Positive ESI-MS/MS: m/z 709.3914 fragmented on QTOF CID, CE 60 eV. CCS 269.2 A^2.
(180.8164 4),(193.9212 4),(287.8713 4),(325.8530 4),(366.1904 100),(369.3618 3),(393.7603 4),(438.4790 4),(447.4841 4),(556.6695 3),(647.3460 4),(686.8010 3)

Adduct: [2M+Na]+
Neutral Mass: 343.2008
Formula: C18H25N5O2
